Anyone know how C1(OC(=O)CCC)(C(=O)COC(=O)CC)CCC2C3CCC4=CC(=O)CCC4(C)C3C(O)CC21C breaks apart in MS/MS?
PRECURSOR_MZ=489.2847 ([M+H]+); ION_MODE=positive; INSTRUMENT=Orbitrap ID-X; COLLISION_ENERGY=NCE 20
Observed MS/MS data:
345.2050:100 309.1843:97 291.1740:74 327.1953:61 115.0384:55 121.0641:47 57.0331:45 401.2317:38 267.1737:35 269.1896:26 383.2203:19 287.2002:17
